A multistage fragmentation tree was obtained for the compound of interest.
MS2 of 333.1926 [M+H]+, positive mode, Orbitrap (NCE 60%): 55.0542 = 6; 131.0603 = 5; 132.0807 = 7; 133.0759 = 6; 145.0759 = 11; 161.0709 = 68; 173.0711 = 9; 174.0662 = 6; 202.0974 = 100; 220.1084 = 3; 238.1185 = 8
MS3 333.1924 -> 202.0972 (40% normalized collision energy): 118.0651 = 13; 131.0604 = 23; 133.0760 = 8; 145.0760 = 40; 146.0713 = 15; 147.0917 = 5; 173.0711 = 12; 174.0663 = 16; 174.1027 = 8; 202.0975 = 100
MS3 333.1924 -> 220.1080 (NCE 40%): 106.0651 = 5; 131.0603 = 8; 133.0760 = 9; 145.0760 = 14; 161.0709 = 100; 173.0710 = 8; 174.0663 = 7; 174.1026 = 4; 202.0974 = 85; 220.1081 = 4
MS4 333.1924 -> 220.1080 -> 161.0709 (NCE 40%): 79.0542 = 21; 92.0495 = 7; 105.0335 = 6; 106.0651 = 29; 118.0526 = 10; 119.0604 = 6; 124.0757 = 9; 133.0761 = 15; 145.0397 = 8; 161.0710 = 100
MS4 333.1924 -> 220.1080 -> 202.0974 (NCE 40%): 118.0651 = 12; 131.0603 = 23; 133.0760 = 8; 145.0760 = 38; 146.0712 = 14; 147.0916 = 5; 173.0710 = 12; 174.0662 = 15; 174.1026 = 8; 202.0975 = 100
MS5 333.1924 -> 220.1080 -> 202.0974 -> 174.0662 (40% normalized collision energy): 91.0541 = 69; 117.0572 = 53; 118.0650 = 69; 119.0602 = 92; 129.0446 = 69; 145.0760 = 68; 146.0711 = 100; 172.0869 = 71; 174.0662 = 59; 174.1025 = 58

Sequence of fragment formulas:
C17H25N4O3+ -(C6H13NO2)-> C11H12N3O+
C17H25N4O3+ -(C6H11NO)-> C11H14N3O2+ -(C2H5NO)-> C9H9N2O+
C17H25N4O3+ -(C6H11NO)-> C11H14N3O2+ -(H2O)-> C11H12N3O+ -(C2H4)-> C9H8N3O+
FORMULA: C17H24N4O3
SMILES: CC(=O)NCC1CCn2ncc(C(=O)N3CCOCC34CC4)c2C1
